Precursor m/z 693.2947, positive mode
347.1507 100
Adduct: [2M+H]+
Formula: C20H18N4O2
Instrument: Bruker timsTOF Pro 2
Collision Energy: 20 eV
Ccs: 273.1
